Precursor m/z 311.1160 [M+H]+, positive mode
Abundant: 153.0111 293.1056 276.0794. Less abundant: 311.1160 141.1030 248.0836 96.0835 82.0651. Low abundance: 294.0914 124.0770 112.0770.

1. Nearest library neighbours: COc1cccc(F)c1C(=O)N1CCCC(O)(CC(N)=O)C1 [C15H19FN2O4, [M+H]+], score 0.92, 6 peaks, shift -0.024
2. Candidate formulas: C8H18F4N4O2S (+0.2 ppm), C15H19ClN2O3 (+1.0 ppm), C14H11FN8 (-1.1 ppm); 45 CHNOPSFCl formulas within 10 ppm
3. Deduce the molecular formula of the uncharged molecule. C15H19ClN2O3
4. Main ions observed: 293.1056 C15H18ClN2O2+; 276.0794 C15H15ClNO2+; 248.0836 C14H15ClNO+; 153.0111 C8H6ClO+; 141.1030 C7H13N2O+
5. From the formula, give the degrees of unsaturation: 7
6. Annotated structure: Cc1ccc(Cl)cc1C(=O)N1CCCC(O)(CC(N)=O)C1
7. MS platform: Bruker timsTOF Pro 2
8. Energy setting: 20 eV
9. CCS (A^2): 168.8
